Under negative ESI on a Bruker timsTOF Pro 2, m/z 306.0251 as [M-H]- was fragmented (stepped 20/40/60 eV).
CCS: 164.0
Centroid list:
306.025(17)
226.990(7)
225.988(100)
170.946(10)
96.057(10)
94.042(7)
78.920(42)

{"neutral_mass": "307.0320", "precursor_ion": "C13H13BrN3O-", "fragments": "225.988 C9H9BrNO-, 96.057 C4H6N3-, 78.920 Br-", "diagnostic_ions": "78.920 = bromide", "formula": "C13H14BrN3O", "rdbe": "8", "groups": "secondary amine; benzene ring; pyrazole; aryl bromide", "smiles": "Brc1cccc2c1OCCC2NCc1cc[nH]n1"}
